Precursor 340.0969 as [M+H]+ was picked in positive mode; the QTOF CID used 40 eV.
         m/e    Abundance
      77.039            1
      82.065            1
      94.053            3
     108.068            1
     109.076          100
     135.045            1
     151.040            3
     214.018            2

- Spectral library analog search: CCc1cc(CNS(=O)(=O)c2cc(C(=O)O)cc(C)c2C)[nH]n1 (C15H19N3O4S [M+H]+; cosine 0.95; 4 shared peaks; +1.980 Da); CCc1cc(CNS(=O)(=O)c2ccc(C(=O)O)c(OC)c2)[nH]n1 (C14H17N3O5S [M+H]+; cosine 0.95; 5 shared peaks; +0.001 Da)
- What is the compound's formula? C14H17N3O5S
- Degree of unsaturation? 8
- SMILES: CCc1cc(CNS(=O)(=O)c2ccc(OC)c(C(=O)O)c2)[nH]n1
